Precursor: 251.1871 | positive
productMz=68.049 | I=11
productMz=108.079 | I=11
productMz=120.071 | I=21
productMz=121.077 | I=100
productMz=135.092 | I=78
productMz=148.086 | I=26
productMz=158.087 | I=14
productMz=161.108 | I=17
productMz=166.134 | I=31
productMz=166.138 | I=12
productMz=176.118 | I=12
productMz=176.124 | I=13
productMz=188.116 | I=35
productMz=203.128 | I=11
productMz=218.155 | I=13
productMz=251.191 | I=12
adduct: [M+H]+
formula: C13H22N4O
fragments: 218.155 C12H18N4+, 176.118 C10H14N3+, 166.134 C9H16N3+, 148.086 C8H10N3+, 135.092 C8H11N2+, 121.077 C7H9N2+, 68.049 C4H6N+
smiles: CN(C)CC(=O)N(C)CC1CCn2ccnc2C1
instrument: Bruker timsTOF Pro 2
collision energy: 40 eV
ccs: 154.7
